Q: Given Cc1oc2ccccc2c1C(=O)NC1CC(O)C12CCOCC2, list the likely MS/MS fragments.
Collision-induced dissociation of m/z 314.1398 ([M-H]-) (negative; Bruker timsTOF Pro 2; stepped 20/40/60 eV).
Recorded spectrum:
Product m/z | height
131.050 | 959
174.056 | 161
184.039 | 59
200.071 | 36
266.120 | 32
270.112 | 38
296.127 | 50
314.140 | 1000
Collision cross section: 176.7
